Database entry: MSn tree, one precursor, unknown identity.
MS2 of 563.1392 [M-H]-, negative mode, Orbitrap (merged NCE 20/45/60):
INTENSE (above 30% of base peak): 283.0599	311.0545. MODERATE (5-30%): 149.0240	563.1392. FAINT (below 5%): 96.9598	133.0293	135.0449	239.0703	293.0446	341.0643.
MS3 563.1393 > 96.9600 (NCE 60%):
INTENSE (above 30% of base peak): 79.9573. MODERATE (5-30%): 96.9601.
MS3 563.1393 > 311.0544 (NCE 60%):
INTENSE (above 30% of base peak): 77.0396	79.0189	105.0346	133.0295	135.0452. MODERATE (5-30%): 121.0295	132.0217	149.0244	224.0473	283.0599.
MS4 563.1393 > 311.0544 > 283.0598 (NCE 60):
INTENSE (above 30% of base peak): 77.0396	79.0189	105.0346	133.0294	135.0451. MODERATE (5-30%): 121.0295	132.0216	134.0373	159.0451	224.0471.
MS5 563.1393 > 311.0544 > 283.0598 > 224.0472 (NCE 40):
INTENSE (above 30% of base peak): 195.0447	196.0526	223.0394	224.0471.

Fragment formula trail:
C26H27O14- -(C9H16O8)-> C17H11O6- -(CO)-> C16H11O5- -(C2H3O2)-> C14H8O3-
Formula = C26H28O14
Class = Isoflavonoids / Isoflavonoid C-glycosides
Smiles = C1(CO)OC(c2c(O)cc(O)c3c(=O)c(-c4ccc(O)cc4)coc23)C(O)C(OC2OCC(O)C(O)C2O)C1O
